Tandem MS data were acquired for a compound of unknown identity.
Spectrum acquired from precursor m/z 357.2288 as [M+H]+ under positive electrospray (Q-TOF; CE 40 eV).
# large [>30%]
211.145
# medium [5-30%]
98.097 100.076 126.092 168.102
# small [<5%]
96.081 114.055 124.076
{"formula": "C20H28N4O2", "smiles": "Cn1c(CCN2CCCC(C(=O)N3CCOCC3)C2)nc2ccccc21"}
